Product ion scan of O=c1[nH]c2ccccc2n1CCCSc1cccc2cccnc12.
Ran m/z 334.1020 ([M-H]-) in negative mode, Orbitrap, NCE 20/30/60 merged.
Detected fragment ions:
strong (>30%): 160.021 [C9H6NS-]
medium (5-30%): 132.032 [C7H4N2O-] 173.071 [C10H9N2O-]
